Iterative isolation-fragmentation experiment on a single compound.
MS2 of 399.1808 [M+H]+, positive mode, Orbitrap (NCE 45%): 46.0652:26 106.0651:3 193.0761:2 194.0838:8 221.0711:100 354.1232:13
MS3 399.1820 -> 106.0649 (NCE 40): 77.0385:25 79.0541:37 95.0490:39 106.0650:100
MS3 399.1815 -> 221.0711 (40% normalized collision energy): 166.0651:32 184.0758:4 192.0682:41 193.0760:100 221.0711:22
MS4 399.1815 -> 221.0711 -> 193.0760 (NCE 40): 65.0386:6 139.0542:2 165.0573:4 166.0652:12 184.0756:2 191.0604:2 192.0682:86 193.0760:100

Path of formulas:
C24H23N4O2+ -(C17H15N3O2)-> C7H8N+
C24H23N4O2+ -(C10H14N2O)-> C14H9N2O+ -(CO)-> C13H9N2+
{"formula": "C24H22N4O2", "smiles": "CN(C)C(=O)Cc1ccc(NC(=O)c2ccc(-n3cnc4ccccc43)cc2)cc1"}
